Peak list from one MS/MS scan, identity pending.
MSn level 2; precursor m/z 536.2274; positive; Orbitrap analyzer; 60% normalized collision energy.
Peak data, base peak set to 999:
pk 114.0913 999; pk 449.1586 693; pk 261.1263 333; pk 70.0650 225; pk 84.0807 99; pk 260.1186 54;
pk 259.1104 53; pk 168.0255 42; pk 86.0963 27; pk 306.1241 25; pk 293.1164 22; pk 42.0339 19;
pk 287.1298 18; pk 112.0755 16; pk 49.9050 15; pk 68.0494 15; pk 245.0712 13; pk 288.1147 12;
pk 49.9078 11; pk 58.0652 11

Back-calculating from [M+H]+, 536.2274 - 1.0073 yields a neutral mass of 535.2201 Da.
Considering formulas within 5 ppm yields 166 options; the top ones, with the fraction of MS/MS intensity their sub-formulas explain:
C26H37F4NO2S2 -0.1 ppm, 99%
C30H32F2N3O2P +0.2 ppm, 99%
C29H28F3N5O2 +1.1 ppm, 99%
Coverage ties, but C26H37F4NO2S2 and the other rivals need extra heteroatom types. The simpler C29H28F3N5O2 is right (+1.1 ppm; RDBE 17).
Annotated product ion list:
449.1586 C25H20F3N4O+, loss of morpholine (C4H9NO)
260.1186 C17H14N3+, loss of C12H15F3N2O2
114.0913 C6H12NO+, loss of C23H17F3N4O
84.0807 C5H10N+, loss of C24H19F3N4O2
70.0650 C4H8N+, loss of C25H21F3N4O2
Candidate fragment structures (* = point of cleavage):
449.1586 *CCNc1ncc2cc(-c3cc(C(=O)Nc4cccc(C(F)(F)F)c4)ccc3C)ccc2n1
260.1186 *CCNc1ncc2cc(-c3cc(*)ccc3C)ccc2n1
114.0913 *CCN1CCOCC1
Identification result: AMG-47a (C29H28F3N5O2) with SMILES Cc1ccc(C(=O)Nc2cccc(C(F)(F)F)c2)cc1-c1ccc2nc(NCCN3CCOCC3)ncc2c1.
